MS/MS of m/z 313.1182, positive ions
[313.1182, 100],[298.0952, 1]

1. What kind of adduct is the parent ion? [M+H]+
2. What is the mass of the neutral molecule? 312.1110
3. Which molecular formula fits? C17H16N2O4
4. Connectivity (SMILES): c1cc(NC(C)=O)cc2oc(-c3ccc(OC)c(OC)c3)nc12
5. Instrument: Orbitrap ID-X
6. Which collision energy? NCE 20%
